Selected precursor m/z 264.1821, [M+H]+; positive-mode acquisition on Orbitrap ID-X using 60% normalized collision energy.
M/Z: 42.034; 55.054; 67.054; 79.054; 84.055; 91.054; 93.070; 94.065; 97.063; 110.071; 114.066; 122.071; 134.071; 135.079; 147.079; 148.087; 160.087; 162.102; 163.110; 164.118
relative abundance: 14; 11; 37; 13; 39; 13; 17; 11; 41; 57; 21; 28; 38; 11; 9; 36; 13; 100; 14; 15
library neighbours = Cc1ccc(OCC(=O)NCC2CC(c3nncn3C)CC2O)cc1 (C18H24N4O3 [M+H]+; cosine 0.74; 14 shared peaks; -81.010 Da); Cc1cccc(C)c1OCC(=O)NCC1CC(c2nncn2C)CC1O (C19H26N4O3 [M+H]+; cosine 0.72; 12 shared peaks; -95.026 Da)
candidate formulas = C13H21N5O (+0.8 ppm), C13H29NS2 (+2.6 ppm), C10H22FN5O2 (-3.5 ppm)
formula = C13H21N5O
fragments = 162.102 C9H12N3+; 110.071 C5H8N3+; 97.063 C4H7N3+
groups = urea, pyrrolidine
smiles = CCNC(=O)N1CC(c2n[nH]c(C)n2)C(C2CC2)C1
